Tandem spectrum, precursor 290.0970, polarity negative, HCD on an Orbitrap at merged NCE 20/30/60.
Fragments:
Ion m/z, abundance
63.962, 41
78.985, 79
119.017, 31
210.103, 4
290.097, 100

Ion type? [M-H]-
What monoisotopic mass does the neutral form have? 291.1041
Q: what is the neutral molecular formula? C14H17N3O2S
Elucidated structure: Cc1ccc2ncnc(NCC3(S(C)(=O)=O)CC3)c2c1
